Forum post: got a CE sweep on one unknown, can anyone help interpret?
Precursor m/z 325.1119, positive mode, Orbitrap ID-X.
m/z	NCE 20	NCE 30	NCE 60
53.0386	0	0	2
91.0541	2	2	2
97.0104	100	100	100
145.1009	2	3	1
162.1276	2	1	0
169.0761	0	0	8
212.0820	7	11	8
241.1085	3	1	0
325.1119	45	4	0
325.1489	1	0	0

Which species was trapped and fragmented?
[M+H]+
Chemical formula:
C17H16N4OS
What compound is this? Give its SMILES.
O=C(NCc1cccs1)NCc1cccnc1-c1cccnc1
